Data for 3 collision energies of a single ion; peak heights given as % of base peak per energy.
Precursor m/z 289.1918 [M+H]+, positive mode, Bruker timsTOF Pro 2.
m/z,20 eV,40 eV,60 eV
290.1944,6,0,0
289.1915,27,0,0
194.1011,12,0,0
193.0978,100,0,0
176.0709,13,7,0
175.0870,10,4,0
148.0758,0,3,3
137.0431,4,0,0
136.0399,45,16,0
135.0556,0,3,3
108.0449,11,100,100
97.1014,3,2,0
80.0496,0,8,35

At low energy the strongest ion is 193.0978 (C10H13N2O2+), but at high energy 108.0449 (C6H6NO+) outgrows it.
1. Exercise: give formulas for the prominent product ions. 193.0978 C10H13N2O2+, 176.0709 C10H10NO2+, 136.0399 C7H6NO2+, 108.0449 C6H6NO+, 80.0496 C5H6N+
2. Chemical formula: C17H24N2O2
3. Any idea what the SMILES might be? Cc1cc(O)nc(C(=O)N(C2CCC(C)CC2)C2CC2)c1
